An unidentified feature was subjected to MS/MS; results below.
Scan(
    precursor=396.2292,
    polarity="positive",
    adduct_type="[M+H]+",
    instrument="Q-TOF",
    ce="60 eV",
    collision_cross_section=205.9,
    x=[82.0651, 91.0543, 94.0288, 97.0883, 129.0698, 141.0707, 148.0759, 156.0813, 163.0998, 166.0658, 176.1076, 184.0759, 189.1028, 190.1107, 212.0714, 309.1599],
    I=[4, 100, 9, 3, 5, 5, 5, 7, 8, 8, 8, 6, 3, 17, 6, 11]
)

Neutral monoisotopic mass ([M+H]+): 396.2292 - 1.0073 = 395.2219 Da
53 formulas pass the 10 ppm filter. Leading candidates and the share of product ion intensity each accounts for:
C23H29N3O3 +2.6 ppm, 91%
C18H30ClN7O +4.8 ppm, 89%
C17H30N7O2P +5.2 ppm, 89%
C16H26FN9O2 +6.5 ppm, 92%
Candidate C23H29N3O3 preferred (+2.6 ppm, RDBE 11); candidates such as C16H26FN9O2 achieve the same coverage only with more heteroatom kinds.
Sub-formulas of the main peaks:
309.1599 C19H21N2O2+, loss of morpholine (C4H9NO)
212.0714 C13H10NO2+, loss of C10H20N2O
190.1107 C11H14N2O+, loss of C12H16NO2
176.1076 C11H14NO+, loss of C12H16N2O2
166.0658 C12H8N+, loss of C11H22N2O3
163.0998 C10H13NO+, loss of C13H17N2O2
156.0813 C11H10N+, loss of C12H20N2O3
94.0288 C5H4NO+, loss of C18H26N2O2
91.0543 C7H7+, loss of C16H23N3O3; benzyl/tropylium
Annotation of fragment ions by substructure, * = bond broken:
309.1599 *CC1CCCCN1C(=O)c1ccnc(OCc2ccccc2)c1
212.0714 *C(=O)c1ccnc(OCc2ccccc2)c1
190.1107 *c1cc(C(=O)N2CCCCC2*)ccn1
94.0288 *Oc1cc(*)ccn1
Verdict: O=C(c1ccnc(OCc2ccccc2)c1)N1CCCCC1CN1CCOCC1 (formula C23H29N3O3).
